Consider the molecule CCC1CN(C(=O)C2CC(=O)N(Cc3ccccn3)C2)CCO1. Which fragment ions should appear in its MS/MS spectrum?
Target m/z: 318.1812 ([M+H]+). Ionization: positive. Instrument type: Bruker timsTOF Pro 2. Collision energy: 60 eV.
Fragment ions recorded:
BIG PEAKS [> 30 %]: 92.0495 [C6H6N+] 93.0572 [C6H7N+]
MID-SIZE PEAKS [5–30 %]: 65.0386 [C5H5+] 121.0763 [C7H9N2+]
Collision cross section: 175.9
